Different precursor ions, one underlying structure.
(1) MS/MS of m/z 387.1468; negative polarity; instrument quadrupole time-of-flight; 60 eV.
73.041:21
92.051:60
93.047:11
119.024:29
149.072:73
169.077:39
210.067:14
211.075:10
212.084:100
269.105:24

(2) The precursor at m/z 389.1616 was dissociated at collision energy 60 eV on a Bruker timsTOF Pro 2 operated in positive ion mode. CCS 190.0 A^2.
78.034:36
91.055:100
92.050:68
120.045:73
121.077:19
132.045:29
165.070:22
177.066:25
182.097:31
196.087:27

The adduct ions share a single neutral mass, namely 388.1541 from 387.1468 as [M-H]-, 388.1543 from 389.1616 as [M+H]+.
formula	C22H20N4O3
fragments	from the [M-H]- precursor, 212.084 C12H10N3O-; 169.077 C11H9N2-; 149.072 C8H9N2O-; 119.024 C6H3N2O-; 92.051 C6H6N-
smiles	O=C(Cc1ccccc1)NCC(=O)Nc1cccc(C(=O)Nc2ccccn2)c1
name	3-[2-(2-phenylacetamido)acetamido]-N-(pyridin-2-yl)benzamide
